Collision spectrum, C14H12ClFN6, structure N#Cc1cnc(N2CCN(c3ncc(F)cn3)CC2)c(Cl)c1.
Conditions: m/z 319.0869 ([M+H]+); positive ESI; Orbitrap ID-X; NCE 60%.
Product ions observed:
strong (>30%): 140.062 153.021 180.032 [C8H7ClN3+]
medium (5-30%): 98.040 113.051 114.046 125.015 133.076 144.055 154.017 155.000 180.984
